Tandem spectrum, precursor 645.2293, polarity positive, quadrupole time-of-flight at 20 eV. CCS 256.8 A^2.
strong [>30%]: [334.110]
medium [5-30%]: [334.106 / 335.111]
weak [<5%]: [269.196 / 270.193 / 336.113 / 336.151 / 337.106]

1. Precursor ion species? [2M+Na]+
2. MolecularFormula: C15H21NO4S
